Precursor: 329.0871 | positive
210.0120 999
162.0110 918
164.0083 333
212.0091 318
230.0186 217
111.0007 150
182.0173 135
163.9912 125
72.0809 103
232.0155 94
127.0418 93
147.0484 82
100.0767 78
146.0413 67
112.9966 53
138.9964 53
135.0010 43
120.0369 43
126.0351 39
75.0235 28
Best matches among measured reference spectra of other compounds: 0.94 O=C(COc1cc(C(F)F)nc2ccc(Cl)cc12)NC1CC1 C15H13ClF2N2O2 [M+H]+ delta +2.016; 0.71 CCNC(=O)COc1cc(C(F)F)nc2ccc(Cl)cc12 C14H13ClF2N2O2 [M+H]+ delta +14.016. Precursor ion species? [M+H]+. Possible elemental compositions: C15H15ClF2N2O2 (+2.5 ppm), C12H21FO5S2 (-4.9 ppm), C12H13FN4O6 (-6.4 ppm); 85 CHNOPSFCl formulas within 10 ppm. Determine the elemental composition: C15H15ClF2N2O2. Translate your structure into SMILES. c1(C(F)F)cc(OCC(=O)NC(C)C)c2cc(Cl)ccc2n1. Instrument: Bruker timsTOF Pro 2. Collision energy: 60 eV. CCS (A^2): 176.0.
